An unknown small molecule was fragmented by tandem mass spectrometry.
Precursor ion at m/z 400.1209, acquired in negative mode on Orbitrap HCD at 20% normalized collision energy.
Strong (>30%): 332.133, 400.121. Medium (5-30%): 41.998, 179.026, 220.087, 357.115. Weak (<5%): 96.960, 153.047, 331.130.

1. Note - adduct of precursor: [M-H]-
2. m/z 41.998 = CNO-
3. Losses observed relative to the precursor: CHNO (isocyanic acid) to 357.115
4. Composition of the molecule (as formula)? C22H16FN5O2
5. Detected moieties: amide, benzene ring, pyridine, pyrazole, aryl fluoride
6. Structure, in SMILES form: NC(=O)c1cc(NC(=O)c2cn(-c3ccccc3)nc2-c2ccncc2)ccc1F
